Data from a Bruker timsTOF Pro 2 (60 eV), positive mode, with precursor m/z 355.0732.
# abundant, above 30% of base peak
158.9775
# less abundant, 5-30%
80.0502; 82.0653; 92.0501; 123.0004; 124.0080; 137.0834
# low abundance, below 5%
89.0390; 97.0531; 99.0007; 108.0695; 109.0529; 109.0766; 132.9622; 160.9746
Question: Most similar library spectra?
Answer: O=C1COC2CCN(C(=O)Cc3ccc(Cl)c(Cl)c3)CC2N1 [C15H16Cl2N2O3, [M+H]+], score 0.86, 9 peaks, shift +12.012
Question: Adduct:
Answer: [M+H]+
Question: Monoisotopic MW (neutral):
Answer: 354.0650
Question: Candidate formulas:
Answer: C15H16Cl2N4O2 (+2.5 ppm), C18H20ClFS2 (-5.6 ppm), C13H15Cl2F3N4 (+9.4 ppm); 142 CHNOPSFCl formulas within 10 ppm
Question: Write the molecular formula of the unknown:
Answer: C15H16Cl2N4O2
Question: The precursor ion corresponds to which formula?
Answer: C15H17Cl2N4O2+
Question: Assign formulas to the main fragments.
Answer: 158.9775 C7H5Cl2+; 123.0004 C7H4Cl+; 80.0502 C5H6N+
Question: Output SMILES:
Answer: COC1CN(C(=O)Cc2cccc(Cl)c2Cl)CC1c1c[nH]nn1
